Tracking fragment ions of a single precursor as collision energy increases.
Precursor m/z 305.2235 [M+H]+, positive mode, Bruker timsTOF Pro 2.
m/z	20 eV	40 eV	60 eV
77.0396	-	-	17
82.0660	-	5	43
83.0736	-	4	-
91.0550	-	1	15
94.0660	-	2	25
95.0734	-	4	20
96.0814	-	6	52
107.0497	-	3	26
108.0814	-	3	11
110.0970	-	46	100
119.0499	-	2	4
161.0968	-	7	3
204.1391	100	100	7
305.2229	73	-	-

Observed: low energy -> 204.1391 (C13H18NO+) base peak; high energy -> 110.0970 (C7H12N+) base peak.
{"formula": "C18H28N2O2", "smiles": "CC(C)NC(=O)CCN1CCC(COc2ccccc2)CC1"}
